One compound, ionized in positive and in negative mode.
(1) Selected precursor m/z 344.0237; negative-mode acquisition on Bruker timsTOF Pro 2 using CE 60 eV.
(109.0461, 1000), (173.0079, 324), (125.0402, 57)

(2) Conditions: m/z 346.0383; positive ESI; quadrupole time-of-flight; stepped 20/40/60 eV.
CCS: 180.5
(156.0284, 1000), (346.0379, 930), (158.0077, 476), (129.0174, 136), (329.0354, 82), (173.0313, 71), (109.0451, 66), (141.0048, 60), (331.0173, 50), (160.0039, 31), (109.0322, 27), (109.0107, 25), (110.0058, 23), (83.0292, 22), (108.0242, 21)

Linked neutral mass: 345.0310 from 344.0237 as [M-H]-; 345.0310 from 346.0383 as [M+H]+
Formula:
C14H13F2NO3S2
Which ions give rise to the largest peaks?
from the [M+H]+ precursor, 331.0173 C13H11F2NO3S2+, 129.0174 C6H6FS+, 109.0451 C7H6F+
Identity:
4-fluoro-N-(3-fluoro-4-methanesulfinylphenyl)-3-methylbenzene-1-sulfonamide
Annotated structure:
Cc1cc(S(=O)(=O)Nc2ccc(S(C)=O)c(F)c2)ccc1F
